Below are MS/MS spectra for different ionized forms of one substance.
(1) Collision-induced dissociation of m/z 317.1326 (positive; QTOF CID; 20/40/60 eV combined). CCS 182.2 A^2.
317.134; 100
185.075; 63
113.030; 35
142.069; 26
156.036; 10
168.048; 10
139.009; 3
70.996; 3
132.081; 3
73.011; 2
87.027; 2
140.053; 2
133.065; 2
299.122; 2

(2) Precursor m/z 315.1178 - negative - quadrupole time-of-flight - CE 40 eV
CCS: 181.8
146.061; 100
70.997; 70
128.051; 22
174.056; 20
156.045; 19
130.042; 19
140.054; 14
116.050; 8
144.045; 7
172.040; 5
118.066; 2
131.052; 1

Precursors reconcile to 316.1253 from 317.1326 as [M+H]+; 316.1251 from 315.1178 as [M-H]-.
Q: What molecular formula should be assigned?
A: C17H20N2O2S
Q: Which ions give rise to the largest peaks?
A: from the [M+H]+ precursor, 185.075 C8H13N2OS+; 168.048 C8H10NOS+; 156.036 C6H8N2OS+; 142.069 C7H12NS+; 113.030 C5H7NS+
Q: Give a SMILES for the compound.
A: CCCc1nc(C)c(C(=O)NC2c3ccccc3CC2O)s1
